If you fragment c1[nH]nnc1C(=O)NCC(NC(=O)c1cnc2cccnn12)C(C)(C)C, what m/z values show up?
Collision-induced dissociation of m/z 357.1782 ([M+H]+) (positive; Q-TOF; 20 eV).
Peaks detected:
+++, 30-100%:
245.141 [C13H17N4O+]
++, 5-30%:
357.179 [C16H21N8O2+] 146.036 [C7H4N3O+] 244.156 [C13H18N5+] 329.172 120.056 [C6H6N3+]
Collision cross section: 185.8
